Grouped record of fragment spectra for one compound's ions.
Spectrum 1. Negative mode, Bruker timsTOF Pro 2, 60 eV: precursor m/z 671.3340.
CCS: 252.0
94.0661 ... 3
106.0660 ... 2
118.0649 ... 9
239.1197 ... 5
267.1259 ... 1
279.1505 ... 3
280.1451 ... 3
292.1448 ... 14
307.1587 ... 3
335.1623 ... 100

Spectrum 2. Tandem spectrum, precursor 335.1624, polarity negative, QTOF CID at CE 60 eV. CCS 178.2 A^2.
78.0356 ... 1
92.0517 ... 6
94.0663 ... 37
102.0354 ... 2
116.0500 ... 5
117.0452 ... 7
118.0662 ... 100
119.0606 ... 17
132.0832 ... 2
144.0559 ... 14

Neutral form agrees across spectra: 336.1706 from 671.3340 as [2M-H]-; 336.1697 from 335.1624 as [M-H]-.
- So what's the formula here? C18H20N6O
- Can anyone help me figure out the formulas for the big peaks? from the [M-H]- precursor, 144.0559 C8H6N3-, 119.0606 C7H7N2-, 118.0662 C8H8N-, 117.0452 C7H5N2-, 94.0663 C6H8N-
- Write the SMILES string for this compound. Cc1cc(C(=O)Nc2ccc(Cc3nnn[nH]3)cc2)c(C)n1C1CC1
